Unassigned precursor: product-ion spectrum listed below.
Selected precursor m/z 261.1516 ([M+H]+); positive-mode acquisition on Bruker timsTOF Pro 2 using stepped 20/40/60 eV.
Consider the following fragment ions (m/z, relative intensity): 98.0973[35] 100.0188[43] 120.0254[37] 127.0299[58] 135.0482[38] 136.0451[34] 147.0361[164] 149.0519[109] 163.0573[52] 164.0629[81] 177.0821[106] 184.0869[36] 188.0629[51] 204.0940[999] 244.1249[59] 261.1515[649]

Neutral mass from [M+H]+: 261.1516 - 1.0073 = 260.1443 Da.
The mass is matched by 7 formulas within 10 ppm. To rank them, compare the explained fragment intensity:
C14H17FN4 +2.3 ppm, 97%
C9H20N6OS +9.2 ppm, 72%
C13H22ClFN2 -4.7 ppm, 65%
C11H18F2N4O -2.1 ppm, 9%
C13H24O3S -1.1 ppm, 4%
The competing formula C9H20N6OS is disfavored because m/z 147.0361, explained by C14H17FN4 as C8H4FN2+, is not a subformula ion of it.
The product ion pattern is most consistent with C14H17FN4 (mass error +2.3 ppm, RDBE 8).
Explained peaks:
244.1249 C14H15FN3+, loss of ammonia (H3N)
204.0940 C11H11FN3+, loss of C3H7N
164.0629 C8H7FN3+, loss of C6H11N
149.0519 C8H6FN2+, loss of C6H12N2
147.0361 C8H4FN2+, loss of C6H14N2
Which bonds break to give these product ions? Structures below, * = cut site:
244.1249 *C(C)CN(CC(*)C)c1ncnc2cccc(F)c12
164.0629 *N(*)c1ncnc2cccc(F)c12
149.0519 *c1ncnc2cccc(F)c12
147.0361 *c1ncnc2cccc(F)c12
The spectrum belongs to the C14H17FN4 compound CC1CN(c2ncnc3cccc(F)c23)CC(C)N1.
